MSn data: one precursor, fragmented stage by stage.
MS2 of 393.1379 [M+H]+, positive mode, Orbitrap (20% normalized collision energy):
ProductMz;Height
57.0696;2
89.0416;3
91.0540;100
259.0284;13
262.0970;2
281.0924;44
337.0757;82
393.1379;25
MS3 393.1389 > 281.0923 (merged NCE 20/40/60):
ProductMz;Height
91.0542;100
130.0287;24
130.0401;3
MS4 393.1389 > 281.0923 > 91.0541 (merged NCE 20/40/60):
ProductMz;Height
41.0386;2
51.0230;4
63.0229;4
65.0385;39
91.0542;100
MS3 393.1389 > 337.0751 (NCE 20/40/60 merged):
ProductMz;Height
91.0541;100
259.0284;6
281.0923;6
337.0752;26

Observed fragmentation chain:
C21H21N4O2S+ -(C4H8)-> C17H13N4O2S+
FORMULA	C21H20N4O2S
SMILES	CCC(C)Sc1nnc(-c2nn(Cc3ccccc3)c(=O)c3ccccc23)o1
